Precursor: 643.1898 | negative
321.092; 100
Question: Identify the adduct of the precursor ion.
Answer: [2M-H]-
Question: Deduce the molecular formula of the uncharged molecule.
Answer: C15H18N2O4S
Question: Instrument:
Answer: Bruker timsTOF Pro 2
Question: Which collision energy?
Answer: 20 eV
Question: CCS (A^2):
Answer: 240.0
